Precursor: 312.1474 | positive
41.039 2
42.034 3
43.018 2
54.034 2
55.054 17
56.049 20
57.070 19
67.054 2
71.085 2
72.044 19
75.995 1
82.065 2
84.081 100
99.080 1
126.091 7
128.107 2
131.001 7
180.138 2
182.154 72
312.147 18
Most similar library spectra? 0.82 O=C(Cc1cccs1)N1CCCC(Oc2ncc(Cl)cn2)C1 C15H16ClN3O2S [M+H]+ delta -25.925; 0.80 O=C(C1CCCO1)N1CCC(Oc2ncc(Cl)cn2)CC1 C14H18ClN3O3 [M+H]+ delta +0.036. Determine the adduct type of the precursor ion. [M+H]+. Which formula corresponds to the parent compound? C15H22ClN3O2. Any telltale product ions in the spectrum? 84.081 = tetrahydropyridinium (piperidine type), 57.070 = butyl cation. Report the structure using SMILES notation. C(=O)(CC(C)(C)C)N1CCC(Oc2ncc(Cl)cn2)CC1. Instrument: Orbitrap ID-X, MSn scans merged into one pseudo-MS2. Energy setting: NCE 15/20/40/60 merged.
